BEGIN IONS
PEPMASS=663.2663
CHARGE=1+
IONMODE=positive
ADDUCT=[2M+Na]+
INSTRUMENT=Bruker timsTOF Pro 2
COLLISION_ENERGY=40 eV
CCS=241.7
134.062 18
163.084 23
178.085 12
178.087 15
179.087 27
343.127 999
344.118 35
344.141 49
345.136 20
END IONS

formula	C16H20N2O5
groups	carboxylic acid, amide, benzene ring
smiles	NC(=O)c1cccc(C(=O)N(CCC(=O)O)CC2CCCO2)c1
